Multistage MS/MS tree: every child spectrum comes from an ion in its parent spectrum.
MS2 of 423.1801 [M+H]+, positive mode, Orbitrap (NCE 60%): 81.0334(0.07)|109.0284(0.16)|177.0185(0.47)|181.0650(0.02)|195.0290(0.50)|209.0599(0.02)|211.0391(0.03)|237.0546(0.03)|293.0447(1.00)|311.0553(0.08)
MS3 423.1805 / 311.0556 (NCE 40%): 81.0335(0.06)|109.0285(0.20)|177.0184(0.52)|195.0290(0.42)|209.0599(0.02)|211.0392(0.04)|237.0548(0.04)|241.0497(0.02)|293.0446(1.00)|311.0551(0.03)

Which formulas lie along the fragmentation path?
C25H27O6+, minus C8H16 gives C17H11O6+
Elemental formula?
C25H26O6
Predicted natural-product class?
Shikimates and Phenylpropanoids; Isoflavonoids; Isoflavones
Compound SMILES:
o1cc(-c2ccc(O)cc2O)c(=O)c2c(O)c(CC=C(C)C)c(O)c(CC=C(C)C)c12
Identify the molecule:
8-prenylluteone
